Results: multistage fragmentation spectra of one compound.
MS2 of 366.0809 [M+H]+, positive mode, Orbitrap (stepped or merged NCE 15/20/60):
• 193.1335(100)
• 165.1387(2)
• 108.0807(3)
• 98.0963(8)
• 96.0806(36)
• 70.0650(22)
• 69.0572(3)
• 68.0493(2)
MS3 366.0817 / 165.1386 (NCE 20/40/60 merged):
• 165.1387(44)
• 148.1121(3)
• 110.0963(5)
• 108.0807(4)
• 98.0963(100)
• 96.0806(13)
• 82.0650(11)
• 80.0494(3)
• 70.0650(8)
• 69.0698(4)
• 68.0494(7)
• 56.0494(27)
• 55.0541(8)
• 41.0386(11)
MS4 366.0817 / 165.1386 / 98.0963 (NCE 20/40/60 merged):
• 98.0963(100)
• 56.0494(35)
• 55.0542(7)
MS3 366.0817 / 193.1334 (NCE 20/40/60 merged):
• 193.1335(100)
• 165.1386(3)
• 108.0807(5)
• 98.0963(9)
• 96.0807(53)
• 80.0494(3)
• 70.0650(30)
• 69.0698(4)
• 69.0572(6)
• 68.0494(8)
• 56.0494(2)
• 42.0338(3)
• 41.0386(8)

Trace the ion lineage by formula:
C16H21BrN3O2+, minus C6H4BrNO2 gives C10H17N2+, minus C4H5N gives C6H12N+
C16H21BrN3O2+, minus C5H4BrNO gives C11H17N2O+
FORMULA: C16H20BrN3O2
SMILES: C1(Oc2ccncc2Br)CCN(C2CCN(C3CC3)C2=O)C1
